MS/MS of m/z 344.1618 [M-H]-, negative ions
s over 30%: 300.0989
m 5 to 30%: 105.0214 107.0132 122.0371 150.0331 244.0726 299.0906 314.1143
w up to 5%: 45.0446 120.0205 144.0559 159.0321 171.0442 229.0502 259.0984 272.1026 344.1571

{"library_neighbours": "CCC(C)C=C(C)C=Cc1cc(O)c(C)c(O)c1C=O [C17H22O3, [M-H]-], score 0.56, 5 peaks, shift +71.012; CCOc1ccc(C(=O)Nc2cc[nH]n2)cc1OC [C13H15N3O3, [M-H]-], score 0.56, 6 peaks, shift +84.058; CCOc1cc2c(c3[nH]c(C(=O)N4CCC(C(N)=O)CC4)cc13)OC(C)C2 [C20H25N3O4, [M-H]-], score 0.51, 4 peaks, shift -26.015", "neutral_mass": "345.1689", "formula": "C18H23N3O4", "fragments": "314.1143 C16H16N3O4-; 300.0989 C15H14N3O4-; 299.0906 C15H13N3O4-; 244.0726 C12H10N3O3-; 122.0371 C5H4N3O-", "rdbe": "9", "smiles": "CCOc1ccc(C(=O)Nc2cnn(CC3CCCO3)c2)cc1OC", "instrument": "Bruker timsTOF Pro 2", "collision_energy": "40 eV", "ccs": "199.2"}
